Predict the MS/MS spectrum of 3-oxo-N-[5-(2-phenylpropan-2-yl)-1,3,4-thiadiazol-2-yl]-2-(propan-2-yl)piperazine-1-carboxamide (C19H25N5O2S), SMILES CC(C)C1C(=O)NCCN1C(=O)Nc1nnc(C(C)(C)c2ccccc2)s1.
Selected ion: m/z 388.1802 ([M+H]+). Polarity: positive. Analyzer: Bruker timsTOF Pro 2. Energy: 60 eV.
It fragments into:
strong (>30%): 141.103 [C7H13N2O+] 127.992 [C3H2N3OS+] 119.086 [C9H11+] 91.055
medium (5-30%): 246.070 [C12H12N3OS+] 168.023 [C6H6N3OS+] 115.124 [C6H15N2+] 99.056 [C4H7N2O+] 98.098 [C6H12N+] 87.057 [C3H7N2O+] 72.082 [C4H10N+]
weak (<5%): 220.091 [C11H14N3S+] 127.087 [C6H11N2O+] 113.071 [C5H9N2O+] 113.035 [C4H5N2O2+] 102.013 [C2H4N3S+] 70.030 [C3H4NO+]
Collision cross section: 199.4
